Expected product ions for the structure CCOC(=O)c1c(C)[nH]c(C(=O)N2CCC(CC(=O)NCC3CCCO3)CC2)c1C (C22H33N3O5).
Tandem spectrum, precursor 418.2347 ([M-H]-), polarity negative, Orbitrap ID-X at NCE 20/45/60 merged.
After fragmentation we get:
abundant:
141.102 [C7H13N2O-] 209.092 [C10H13N2O3-] 418.233 [C22H32N3O5-]
less abundant:
41.998 [CNO-] 94.065 [C6H8N-] 137.071 [C7H9N2O-] 166.086 [C9H12NO2-] 225.159 [C12H21N2O2-]
